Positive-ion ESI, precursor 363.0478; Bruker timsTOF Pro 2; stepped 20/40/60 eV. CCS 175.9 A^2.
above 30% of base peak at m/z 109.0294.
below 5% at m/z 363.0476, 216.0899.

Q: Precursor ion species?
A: [M+H]+
Q: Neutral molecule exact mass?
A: 362.0395
Q: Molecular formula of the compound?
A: C16H14N2O4S2
Q: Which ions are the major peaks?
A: 216.0899 C12H12N2O2+; 109.0294 C6H5O2+
Q: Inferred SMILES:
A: Cc1occc1C(=O)Nc1ccccc1NS(=O)(=O)c1cccs1
